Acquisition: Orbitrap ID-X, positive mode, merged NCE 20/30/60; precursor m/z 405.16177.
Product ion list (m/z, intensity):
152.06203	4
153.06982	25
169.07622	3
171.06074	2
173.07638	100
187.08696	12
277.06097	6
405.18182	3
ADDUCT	[M+H]+
NEUTRAL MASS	404.1536
PRECURSOR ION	C24H22FN2O3+
FORMULA	C24H21FN2O3
CLASS	Naphthalenes
SMILES	CC(C(=O)Nc1cc(C#N)ccc1CCCC(=O)O)c1ccc(F)c2ccccc12
NAME	ONO-AE3-208
